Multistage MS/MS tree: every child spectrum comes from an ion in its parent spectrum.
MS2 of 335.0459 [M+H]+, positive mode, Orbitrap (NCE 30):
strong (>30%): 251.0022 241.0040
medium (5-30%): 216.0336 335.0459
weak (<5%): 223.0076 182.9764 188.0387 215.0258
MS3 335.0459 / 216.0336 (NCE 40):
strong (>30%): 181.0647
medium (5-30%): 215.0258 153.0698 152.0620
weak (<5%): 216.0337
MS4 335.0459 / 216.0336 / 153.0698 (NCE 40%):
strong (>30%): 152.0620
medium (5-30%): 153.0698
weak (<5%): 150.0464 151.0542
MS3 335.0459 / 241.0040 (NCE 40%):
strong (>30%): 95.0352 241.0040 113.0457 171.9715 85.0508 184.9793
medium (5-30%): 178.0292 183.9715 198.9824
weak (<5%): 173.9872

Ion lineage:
C15H13Cl2N4O+, minus C6H6O gives C9H7Cl2N4+
{"formula": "C15H12Cl2N4O", "smiles": "Clc1ccc(C2CC(c3ccco3)n3ncnc3N2)cc1Cl"}
